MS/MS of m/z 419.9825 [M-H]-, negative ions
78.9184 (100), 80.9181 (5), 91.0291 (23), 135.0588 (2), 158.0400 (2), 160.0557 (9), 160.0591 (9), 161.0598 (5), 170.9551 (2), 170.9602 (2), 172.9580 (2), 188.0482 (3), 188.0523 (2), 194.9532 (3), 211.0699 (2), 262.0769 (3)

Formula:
C17H13BrFN3O2S
Identify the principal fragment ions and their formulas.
91.0291 C5H3N2-, 78.9184 Br-
Degrees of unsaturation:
12
Structure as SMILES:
Cc1sc(=O)n(CC(=O)Nc2ccncc2Br)c1-c1ccc(F)cc1
MS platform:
Bruker timsTOF Pro 2
Collision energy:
60 eV
CCS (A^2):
180.6
